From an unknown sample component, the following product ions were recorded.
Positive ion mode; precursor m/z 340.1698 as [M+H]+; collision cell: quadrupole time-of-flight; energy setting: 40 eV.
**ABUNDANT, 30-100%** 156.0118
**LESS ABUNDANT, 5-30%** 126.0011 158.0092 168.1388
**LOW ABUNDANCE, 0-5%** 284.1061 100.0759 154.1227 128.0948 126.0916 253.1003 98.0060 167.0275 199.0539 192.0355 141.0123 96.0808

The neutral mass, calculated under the [M+H]+ assumption, is 340.1698 - 1.0073 = 339.1625 Da.
41 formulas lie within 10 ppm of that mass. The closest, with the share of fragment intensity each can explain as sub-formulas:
C14H19F2N7O +1.8 ppm, 81%
C16H25N3O3S +2.5 ppm, 91%
C10H26N7O2PS +5.6 ppm, 93%
C9H22FN9O2S +7.1 ppm, 91%
Fragment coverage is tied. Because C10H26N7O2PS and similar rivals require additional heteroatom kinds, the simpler C16H25N3O3S is chosen (+2.5 ppm; RDBE 6).
Main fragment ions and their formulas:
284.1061 C12H18N3O3S+, loss of C4H8
168.1388 C10H18NO+, loss of C6H8N2O2S
156.0118 C6H6NO2S+, loss of C10H20N2O
154.1227 C9H16NO+, loss of C7H10N2O2S
126.0011 C5H4NOS+, loss of C11H22N2O2
100.0759 C5H10NO+, loss of C11H16N2O2S; methylene-morpholinium
Likely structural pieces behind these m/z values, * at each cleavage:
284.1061 *C(CN(*)C(=O)c1csc(COC)n1)N1CCOCC1
168.1388 *CC(CC)C(C*)N1CCOCC1
156.0118 *C(=O)c1csc(COC)n1
126.0011 *c1csc(COC)n1
This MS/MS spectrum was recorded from CCC1CN(C(=O)c2csc(COC)n2)CC1N1CCOCC1, which has the formula C16H25N3O3S.
